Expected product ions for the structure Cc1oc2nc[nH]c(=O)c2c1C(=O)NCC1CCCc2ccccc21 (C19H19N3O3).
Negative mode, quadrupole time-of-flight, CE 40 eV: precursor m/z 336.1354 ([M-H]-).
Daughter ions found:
above 30% of base peak: 205.0491 [C9H7N3O3-] / 175.0148 [C8H3N2O3-] / 336.1349 [C19H18N3O3-] / 147.0200 [C7H3N2O2-] / 148.0276 [C7H4N2O2-] | 5-30%: 149.0351 [C7H5N2O2-] / 162.0403 / 176.0221 [C8H4N2O3-] / 176.0464 [C8H6N3O2-] / 161.0355 [C8H5N2O2-] / 135.0325 / 192.0408 [C8H6N3O3-]
Ion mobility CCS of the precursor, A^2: 183.2
